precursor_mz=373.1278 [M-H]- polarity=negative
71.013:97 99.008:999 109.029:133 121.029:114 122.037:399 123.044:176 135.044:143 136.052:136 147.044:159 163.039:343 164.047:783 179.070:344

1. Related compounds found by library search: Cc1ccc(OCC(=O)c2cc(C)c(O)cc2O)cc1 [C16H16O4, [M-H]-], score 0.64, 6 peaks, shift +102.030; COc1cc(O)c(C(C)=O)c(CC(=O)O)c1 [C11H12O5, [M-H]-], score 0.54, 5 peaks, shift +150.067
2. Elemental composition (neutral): C20H22O7
3. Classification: Lignans, neolignans and related compounds > Furanoid lignans > Tetrahydrofuran lignans
4. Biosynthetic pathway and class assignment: Shikimates and Phenylpropanoids / Lignans
5. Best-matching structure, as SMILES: COc1cc(CC2COC(=O)C2(O)Cc2ccc(O)c(OC)c2)ccc1O
6. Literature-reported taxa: Wikstroemia indica, Trachelospermum axillare and 16 more
7. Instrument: Orbitrap ID-X
8. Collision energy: 60% (normalized)
